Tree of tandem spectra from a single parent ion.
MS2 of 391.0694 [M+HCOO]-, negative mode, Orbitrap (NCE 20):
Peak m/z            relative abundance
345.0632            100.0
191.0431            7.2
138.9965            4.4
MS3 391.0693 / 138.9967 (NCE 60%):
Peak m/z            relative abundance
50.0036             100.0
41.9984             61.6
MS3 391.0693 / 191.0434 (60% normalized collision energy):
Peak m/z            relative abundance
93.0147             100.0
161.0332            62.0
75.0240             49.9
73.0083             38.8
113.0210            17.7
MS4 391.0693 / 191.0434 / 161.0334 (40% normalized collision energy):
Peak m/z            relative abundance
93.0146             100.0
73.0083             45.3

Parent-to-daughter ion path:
C14H14F3N4O4S-, minus C9H11F3N2O3 gives C5H3N2OS-
C14H14F3N4O4S-, minus C7H8N2O3S gives C7H6F3N2O-, minus CH2O gives C6H4F3N2-
{"formula": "C13H13F3N4O2S", "smiles": "O=C(Cn1nc(C(F)(F)F)c2c1CCOC2)NCc1nccs1"}
